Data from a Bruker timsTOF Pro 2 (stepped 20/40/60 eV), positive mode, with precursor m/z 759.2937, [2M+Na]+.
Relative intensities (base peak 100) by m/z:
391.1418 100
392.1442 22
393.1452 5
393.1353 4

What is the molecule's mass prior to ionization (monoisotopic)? 368.1518
Assigned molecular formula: C16H24N4O4S
